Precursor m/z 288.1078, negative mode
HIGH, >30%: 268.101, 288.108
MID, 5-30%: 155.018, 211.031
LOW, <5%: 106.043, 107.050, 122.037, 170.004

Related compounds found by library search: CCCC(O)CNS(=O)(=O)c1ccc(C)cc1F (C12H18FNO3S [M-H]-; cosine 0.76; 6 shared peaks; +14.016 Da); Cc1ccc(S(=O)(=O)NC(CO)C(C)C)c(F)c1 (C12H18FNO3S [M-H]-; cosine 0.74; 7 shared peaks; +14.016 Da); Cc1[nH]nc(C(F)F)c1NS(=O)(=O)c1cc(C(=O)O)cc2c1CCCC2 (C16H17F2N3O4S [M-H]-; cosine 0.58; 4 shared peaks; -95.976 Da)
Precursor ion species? [M-H]-
Neutral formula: C13H20FNO3S
Groups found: alcohol, sulfonamide, benzene ring, aryl fluoride
Structure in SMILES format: Cc1cccc(S(=O)(=O)NC(CO)C(C)(C)C)c1F
MS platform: Bruker timsTOF Pro 2
Energy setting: 20 eV
CCS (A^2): 160.8
